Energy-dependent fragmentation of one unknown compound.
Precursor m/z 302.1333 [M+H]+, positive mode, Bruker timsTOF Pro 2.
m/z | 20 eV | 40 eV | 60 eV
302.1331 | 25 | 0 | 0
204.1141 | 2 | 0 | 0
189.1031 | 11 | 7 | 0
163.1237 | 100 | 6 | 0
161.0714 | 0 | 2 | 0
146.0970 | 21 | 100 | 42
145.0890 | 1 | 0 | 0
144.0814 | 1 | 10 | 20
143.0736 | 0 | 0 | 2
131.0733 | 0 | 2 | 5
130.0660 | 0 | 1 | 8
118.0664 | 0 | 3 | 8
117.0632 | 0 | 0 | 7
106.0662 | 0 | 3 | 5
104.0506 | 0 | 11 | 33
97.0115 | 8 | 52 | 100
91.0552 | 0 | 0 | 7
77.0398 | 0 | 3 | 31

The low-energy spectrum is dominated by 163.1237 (C10H15N2+), the high-energy spectrum by 97.0115 (C5H5S+).
Major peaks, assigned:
189.1031 C11H13N2O+, 163.1237 C10H15N2+, 146.0970 C10H12N+, 144.0814 C10H10N+, 104.0506 C7H6N+, 97.0115 C5H5S+, 77.0398 C6H5+
Assigned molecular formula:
C16H19N3OS
SMILES:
O=C(NCc1cccs1)NC1CCN(c2ccccc2)C1
